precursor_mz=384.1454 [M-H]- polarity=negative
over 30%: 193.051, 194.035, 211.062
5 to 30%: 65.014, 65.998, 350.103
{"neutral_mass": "385.1539", "formula": "C22H19N5O2", "fragments": "211.062 C11H7N4O-, 194.035 C11H4N3O-, 193.051 C11H5N4-", "smiles": "Cc1ccc(C(=O)NC2CC2)cc1-n1ncc(C(=O)c2cccc(C#N)c2)c1N", "name": "Acumapimod", "instrument": "Orbitrap ID-X", "collision_energy": "NCE 60"}
